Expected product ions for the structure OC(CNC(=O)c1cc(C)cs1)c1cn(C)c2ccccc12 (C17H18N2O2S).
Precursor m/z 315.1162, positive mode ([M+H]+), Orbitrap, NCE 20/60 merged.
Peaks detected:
(97.010,0.04) C5H5S+; (271.090,0.22) C15H15N2OS+; (272.098,0.19) C15H16N2OS+; (285.070,0.19) C15H13N2O2S+; (299.085,0.24) C16H15N2O2S+; (300.093,0.12) C16H16N2O2S+; (315.116,1.00) C17H19N2O2S+
